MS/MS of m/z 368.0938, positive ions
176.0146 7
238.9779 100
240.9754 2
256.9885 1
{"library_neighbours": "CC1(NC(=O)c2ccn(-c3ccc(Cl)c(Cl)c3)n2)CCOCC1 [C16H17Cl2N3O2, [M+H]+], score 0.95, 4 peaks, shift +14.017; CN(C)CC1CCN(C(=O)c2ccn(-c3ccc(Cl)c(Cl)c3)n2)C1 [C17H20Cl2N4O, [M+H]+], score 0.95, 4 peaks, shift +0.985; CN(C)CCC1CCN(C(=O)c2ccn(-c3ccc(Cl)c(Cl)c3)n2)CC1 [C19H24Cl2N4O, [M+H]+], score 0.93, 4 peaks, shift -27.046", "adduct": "[M+H]+", "neutral_mass": "367.0854", "formula": "C17H19Cl2N3O2", "smiles": "CCOCC1CCN(C(=O)c2ccn(-c3ccc(Cl)c(Cl)c3)n2)C1", "instrument": "Bruker timsTOF Pro 2", "collision_energy": "40 eV", "ccs": "188.7"}
